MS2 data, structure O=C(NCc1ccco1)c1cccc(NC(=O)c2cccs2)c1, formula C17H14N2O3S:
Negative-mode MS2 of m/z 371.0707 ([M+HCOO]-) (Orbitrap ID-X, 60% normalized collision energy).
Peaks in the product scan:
41.9982 342 CNO-
44.9978 33
56.9801 20
82.9958 999 C4H3S-
92.0503 225 C6H6N-
118.0297 69 C7H4NO-
161.0355 192 C8H5N2O2-
241.0619 278 C13H9N2O3-
